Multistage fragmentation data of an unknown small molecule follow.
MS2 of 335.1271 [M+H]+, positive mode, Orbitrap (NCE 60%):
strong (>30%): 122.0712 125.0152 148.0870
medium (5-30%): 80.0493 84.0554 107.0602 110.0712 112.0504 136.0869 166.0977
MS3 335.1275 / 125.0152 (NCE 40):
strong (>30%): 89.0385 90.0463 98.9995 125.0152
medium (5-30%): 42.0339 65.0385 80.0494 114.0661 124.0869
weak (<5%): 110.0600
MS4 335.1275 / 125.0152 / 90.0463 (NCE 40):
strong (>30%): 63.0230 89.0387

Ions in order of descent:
C16H20ClN4O2+, minus C9H14N4O2 gives C7H6Cl+, minus Cl gives C7H6+
1. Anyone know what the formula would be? C16H19ClN4O2
2. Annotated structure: Cc1nc(C2CCC(CNC(=O)Cc3ccccc3Cl)O2)n[nH]1
